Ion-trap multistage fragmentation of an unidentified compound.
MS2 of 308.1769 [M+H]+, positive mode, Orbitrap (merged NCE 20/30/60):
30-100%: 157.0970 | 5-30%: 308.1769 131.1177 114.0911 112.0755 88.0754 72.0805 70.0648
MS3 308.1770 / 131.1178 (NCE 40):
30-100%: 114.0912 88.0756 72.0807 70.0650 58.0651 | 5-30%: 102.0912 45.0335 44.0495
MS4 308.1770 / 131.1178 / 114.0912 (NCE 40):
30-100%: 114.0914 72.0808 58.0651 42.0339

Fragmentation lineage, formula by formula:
C16H23FN3O2+, minus C10H8FNO gives C6H15N2O+, minus H3N gives C6H12NO+
Question: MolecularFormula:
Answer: C16H22FN3O2
Question: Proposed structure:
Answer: CN1CCOC(CNC(=O)NC2CC2c2cccc(F)c2)C1
